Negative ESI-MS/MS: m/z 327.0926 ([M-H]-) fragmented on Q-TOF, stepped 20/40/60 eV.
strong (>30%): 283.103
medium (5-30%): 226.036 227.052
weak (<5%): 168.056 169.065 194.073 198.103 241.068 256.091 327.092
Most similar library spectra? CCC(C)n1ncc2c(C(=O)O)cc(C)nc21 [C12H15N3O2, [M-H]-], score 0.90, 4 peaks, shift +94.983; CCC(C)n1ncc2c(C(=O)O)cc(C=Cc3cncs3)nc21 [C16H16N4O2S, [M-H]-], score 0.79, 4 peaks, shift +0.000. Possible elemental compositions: C17H22Cl2O2 (+0.6 ppm), C16H16N4O2S (+1.5 ppm), C10H18ClF5N2O2 (+6.6 ppm), C14H15F3N4S (+8.9 ppm), C9H17FN4O8 (-9.6 ppm); 72 CHNOPSFCl formulas within 10 ppm. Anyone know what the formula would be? C16H16N4O2S. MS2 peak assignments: 283.103 C15H15N4S-. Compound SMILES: CCC(C)n1ncc2c(C(=O)O)cc(C=Cc3nccs3)nc21.
